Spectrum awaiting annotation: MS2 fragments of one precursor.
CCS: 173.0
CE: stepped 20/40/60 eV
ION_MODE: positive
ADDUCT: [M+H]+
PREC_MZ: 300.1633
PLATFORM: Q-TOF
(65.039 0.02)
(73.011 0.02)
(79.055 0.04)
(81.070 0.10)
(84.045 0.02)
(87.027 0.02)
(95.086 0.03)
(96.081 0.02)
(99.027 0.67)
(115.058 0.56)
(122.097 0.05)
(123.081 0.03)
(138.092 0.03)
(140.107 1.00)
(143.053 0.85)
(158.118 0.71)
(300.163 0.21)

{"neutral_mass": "299.1555", "precursor_ion": "C15H26NO3S+", "fragments": "158.118 C8H16NO2+, 143.053 C7H11OS+, 140.107 C8H14NO+", "formula": "C15H25NO3S", "rdbe": "4", "groups": "carboxylic acid, amide, thioether, piperidine", "smiles": "C1(CCC(=O)O)CCCCN1C(=O)CC1CCSCC1"}
